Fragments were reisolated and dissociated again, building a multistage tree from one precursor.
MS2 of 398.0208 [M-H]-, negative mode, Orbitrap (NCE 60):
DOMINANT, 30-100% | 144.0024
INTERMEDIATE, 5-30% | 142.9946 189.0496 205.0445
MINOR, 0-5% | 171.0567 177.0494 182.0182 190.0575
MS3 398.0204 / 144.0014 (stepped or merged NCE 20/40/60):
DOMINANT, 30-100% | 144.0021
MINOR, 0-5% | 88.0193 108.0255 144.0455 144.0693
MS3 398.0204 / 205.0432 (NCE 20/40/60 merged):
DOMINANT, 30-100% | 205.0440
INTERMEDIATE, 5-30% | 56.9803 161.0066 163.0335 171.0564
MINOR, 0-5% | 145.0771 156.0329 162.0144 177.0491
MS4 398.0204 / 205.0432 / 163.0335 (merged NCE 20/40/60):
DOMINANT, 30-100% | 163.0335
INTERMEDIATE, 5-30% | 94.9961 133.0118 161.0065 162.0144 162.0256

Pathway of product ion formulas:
C16H14ClFN3O2S2-, minus C10H10N2O2S2 gives C6H4ClFN-
formula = C16H15ClFN3O2S2
smiles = Cc1cc(-c2c(C)sc(C)c2S(=O)(=O)Nc2ccc(F)c(Cl)c2)n[nH]1
